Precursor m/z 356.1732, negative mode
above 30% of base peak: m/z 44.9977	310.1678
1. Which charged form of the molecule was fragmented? [M+HCOO]-
2. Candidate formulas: C9H23ClFN9 (+0.3 ppm), C17H21N5O (+1.2 ppm), C9H25N7O3S (+3.3 ppm), C15H26N3O2P (-4.1 ppm); 9 CHNOPSFCl formulas within 5 ppm
3. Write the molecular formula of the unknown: C17H21N5O
4. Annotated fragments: 310.1678 C17H20N5O-
5. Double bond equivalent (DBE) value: 10
6. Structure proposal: NC1CC2CC(C(=O)Nc3cnn(Cc4cccnc4)c3)CC12
7. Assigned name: rac-(1R,5R,6S)-6-amino-N-{1-[(pyridin-3-yl)methyl]-1H-pyrazol-4-yl}bicyclo[3.2.0]heptane-3-carboxamide
8. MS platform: Orbitrap ID-X
9. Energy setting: NCE 20
